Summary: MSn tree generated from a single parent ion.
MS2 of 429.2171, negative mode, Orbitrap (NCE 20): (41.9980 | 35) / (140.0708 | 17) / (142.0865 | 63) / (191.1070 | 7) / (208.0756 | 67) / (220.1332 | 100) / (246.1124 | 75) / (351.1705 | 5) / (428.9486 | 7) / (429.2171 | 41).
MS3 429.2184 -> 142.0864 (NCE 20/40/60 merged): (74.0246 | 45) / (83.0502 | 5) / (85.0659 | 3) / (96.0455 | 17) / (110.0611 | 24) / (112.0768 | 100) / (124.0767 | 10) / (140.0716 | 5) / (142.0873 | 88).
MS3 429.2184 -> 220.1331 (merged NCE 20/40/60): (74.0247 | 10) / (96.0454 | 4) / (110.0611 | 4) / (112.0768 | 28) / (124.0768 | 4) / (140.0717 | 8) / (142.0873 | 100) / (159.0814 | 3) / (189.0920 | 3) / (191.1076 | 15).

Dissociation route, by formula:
C27H29N2O3- -(C20H17NO)-> C7H12NO2-
C27H29N2O3- -(C14H11NO)-> C13H18NO2-
Question: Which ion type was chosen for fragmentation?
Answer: [M-H]-
Question: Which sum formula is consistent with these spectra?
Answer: C27H30N2O3
Question: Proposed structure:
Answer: O=C(NCC(O)(c1ccccc1)C1CCOCC1)NC(c1ccccc1)c1ccccc1
